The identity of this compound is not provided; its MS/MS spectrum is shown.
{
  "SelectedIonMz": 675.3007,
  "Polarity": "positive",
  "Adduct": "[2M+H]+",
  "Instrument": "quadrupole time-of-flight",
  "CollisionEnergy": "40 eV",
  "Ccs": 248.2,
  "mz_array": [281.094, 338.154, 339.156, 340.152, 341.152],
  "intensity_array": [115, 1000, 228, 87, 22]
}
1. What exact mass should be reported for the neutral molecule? 337.1460
2. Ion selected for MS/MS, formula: C32H47N6O6S2+
3. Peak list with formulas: 281.094 C13H17N2O3S+
4. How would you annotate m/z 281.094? C13H17N2O3S+
5. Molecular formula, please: C16H23N3O3S
6. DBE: 7
7. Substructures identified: sulfonamide, urea, benzene ring, piperidine
8. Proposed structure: C=CCNC(=O)NCc1cccc(S(=O)(=O)N2CCCCC2)c1
